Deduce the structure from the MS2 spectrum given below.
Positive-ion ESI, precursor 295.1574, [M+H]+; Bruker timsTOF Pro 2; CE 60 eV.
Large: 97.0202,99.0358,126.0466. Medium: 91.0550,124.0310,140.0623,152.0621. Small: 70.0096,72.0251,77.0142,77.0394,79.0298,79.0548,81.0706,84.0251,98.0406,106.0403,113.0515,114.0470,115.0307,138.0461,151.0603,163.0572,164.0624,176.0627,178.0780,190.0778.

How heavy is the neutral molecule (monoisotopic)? 294.1492
Precursor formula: C14H20FN4O2+
Q: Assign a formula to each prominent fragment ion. 178.0780 C9H9FN3+, 152.0621 C7H7FN3+, 140.0623 C6H7FN3+, 126.0466 C5H5FN3+, 124.0310 C5H3FN3+, 114.0470 C4H5FN3+, 99.0358 C4H4FN2+, 97.0202 C4H2FN2+
Annotation, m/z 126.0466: C5H5FN3+
Precursor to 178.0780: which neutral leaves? C5H11NO2
Elemental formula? C14H19FN4O2
What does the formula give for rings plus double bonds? 7
Identify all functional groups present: amide; piperidine; pyrimidine; aryl fluoride
Propose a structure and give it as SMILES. NC(=O)C1CCC(C2CCN(c3ncc(F)cn3)CC2)O1
